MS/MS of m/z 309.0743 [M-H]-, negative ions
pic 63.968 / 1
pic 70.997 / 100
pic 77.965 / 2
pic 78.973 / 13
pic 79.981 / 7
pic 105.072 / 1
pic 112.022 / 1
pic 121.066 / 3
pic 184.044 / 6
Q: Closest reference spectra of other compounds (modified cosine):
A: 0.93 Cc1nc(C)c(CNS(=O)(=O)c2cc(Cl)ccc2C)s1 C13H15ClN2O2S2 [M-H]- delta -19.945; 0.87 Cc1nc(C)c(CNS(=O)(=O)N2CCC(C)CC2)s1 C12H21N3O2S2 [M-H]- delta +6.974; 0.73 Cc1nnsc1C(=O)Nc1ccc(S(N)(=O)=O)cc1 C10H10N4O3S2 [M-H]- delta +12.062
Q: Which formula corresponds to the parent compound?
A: C14H18N2O2S2
Q: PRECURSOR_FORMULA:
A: C14H17N2O2S2-
Q: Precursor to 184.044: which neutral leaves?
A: C6H7NS
Q: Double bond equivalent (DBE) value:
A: 7
Q: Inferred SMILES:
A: Cc1nc(C)c(CNS(=O)(=O)c2cc(C)ccc2C)s1
Q: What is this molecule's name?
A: N-[(2,4-dimethyl-1,3-thiazol-5-yl)methyl]-2,5-dimethylbenzene-1-sulfonamide
Q: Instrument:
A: Bruker timsTOF Pro 2
Q: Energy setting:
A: 60 eV
Q: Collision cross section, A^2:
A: 171.0
